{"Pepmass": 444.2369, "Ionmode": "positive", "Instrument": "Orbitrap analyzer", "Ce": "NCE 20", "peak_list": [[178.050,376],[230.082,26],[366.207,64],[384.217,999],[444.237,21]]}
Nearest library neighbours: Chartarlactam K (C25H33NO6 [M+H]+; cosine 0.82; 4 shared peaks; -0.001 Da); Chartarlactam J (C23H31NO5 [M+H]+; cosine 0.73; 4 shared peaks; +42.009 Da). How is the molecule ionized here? [M+H]+. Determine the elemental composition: C25H33NO6. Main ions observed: 384.217 C23H30NO4+, 366.207 C23H28NO3+, 178.050 C9H8NO3+. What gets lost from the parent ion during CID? C2H4O2 (acetic acid) to 384.217. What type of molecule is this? Isoindoles. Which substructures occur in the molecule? ester; lactam; phenol; alcohol; benzene ring. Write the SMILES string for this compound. CC(=O)OC1CC2(C)C(CCC(C)C23Cc2c(O)cc4c(c2O3)CNC4=O)C(C)(C)C1O. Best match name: Stachyin A.
